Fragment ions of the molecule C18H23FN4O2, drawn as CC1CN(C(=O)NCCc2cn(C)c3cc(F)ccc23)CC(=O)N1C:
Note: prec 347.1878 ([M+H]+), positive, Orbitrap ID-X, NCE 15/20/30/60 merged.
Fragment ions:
42.034:3[C2H4N+] 58.065:21[C3H8N+] 70.065:5[C4H8N+] 72.080:14[C4H10N+] 100.075:2[C5H10NO+] 101.107:13[C5H13N2+] 109.045:3[C7H6F+] 115.054:2[C9H7+] 127.086:6[C6H11N2O+] 129.102:100[C6H13N2O+] 135.060:4 161.063:38[C10H8FN+] 176.087:77[C11H11FN+] 219.093:9[C12H12FN2O+] 347.188:8[C18H24FN4O2+]
